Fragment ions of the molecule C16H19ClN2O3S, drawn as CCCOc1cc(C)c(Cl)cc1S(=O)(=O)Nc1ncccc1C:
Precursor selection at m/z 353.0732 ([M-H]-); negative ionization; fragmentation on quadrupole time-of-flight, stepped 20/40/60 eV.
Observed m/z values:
105.046 71 C6H5N2-
141.010 103 C7H6ClO-
166.005 140
289.112 679
293.017 722 C13H10ClN2O2S-
353.073 999 C16H18ClN2O3S-
